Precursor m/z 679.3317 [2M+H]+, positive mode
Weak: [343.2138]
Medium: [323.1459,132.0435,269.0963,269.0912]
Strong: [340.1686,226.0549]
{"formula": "C16H25N3O3S", "smiles": "CCS(=O)(=O)NCc1ccc(C(=O)N2CCNC(C)(C)C2)cc1", "instrument": "Bruker timsTOF Pro 2", "collision_energy": "20/40/60 eV combined", "ccs": "255.2"}
